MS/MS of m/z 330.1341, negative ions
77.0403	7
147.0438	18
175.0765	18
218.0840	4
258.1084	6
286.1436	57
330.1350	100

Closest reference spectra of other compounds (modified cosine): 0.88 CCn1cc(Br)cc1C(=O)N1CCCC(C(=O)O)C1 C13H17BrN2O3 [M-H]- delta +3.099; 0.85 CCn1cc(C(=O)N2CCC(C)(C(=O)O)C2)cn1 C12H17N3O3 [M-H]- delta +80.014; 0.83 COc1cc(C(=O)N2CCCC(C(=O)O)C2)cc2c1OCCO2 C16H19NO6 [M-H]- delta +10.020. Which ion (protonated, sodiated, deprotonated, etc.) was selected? [M-H]-. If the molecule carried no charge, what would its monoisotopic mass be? 331.1420. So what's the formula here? C18H21NO5. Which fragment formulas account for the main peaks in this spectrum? 286.1436 C17H20NO3-; 175.0765 C11H11O2-; 147.0438 C9H7O2-. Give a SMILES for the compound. C1CC(C(=O)O)CN(C(=O)C2CC2c2ccc3c(c2)OCCO3)C1. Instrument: Bruker timsTOF Pro 2. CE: 20/40/60 eV combined. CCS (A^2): 191.7.
